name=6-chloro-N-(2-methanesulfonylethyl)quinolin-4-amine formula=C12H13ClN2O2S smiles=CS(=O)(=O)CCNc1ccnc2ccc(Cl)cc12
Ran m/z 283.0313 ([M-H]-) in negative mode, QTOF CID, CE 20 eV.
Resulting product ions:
Large, 30-100%: 93.0008 [C2H5O2S-]. Medium, 5-30%: 78.9849 [CH3O2S-], 177.0206 [C9H6ClN2-], 77.9769.
CCS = 171.4
